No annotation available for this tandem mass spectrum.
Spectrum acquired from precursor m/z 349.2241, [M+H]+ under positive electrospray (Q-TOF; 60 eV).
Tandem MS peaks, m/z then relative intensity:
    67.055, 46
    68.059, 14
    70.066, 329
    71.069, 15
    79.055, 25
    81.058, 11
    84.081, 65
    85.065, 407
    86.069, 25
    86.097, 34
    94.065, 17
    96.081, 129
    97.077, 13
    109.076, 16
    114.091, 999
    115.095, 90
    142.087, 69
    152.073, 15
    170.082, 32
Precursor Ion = C18H29N4O3+
Fragments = 142.087 C7H12NO2+; 114.091 C6H12NO+; 96.081 C6H10N+; 85.065 C5H9O+; 70.066 C4H8N+
Formula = C18H28N4O3
Rdbe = 7
Groups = amide, lactam, alcohol, piperidine, pyrazole
Smiles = CCn1nccc1C1CCN(C(=O)CN2CCCCC(O)C2=O)CC1
Name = 1-{2-[4-(1-ethyl-1H-pyrazol-5-yl)piperidin-1-yl]-2-oxoethyl}-3-hydroxyazepan-2-one
